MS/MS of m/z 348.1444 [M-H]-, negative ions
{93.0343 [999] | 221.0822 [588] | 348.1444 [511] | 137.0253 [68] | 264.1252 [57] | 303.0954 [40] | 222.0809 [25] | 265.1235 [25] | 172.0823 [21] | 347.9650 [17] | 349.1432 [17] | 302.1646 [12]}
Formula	C18H23NO6
Fragments	264.1252 C14H18NO4-, 221.0822 C12H13O4-, 137.0253 C7H5O3-, 93.0343 C6H5O-
Smiles	O=C(O)CC1CN(C(=O)c2ccccc2OCC2CCCO2)CCO1
Instrument	Bruker timsTOF Pro 2
Collision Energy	20/40/60 eV combined
Ccs	189.9
